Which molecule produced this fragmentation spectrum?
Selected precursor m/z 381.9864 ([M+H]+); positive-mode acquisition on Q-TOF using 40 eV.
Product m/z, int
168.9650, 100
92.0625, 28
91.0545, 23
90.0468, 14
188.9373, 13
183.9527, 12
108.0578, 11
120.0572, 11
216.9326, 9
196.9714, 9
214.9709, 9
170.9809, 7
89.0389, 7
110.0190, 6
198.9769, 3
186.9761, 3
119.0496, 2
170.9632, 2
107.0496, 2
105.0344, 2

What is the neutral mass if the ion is [M+H]+? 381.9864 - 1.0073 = 380.9791 Da.
Elemental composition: C14H12BrN3O3S, +2.2 ppm, RDBE 10.
Given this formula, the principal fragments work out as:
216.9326 C7H6BrOS+, loss of C7H7N3O2
188.9373 C6H6BrS+, loss of C8H7N3O3
168.9650 C7H6Br+, loss of C7H7N3O3S
120.0572 C6H6N3+, loss of C8H7BrO3S
92.0625 C7H8+, loss of C7H5BrN3O3S
91.0545 C7H7+, loss of C7H6BrN3O3S
90.0468 C7H6+, loss of C7H7BrN3O3S
The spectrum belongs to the C14H12BrN3O3S compound COc1cc(C)c(Br)cc1S(=O)(=O)n1nnc2ccccc21.
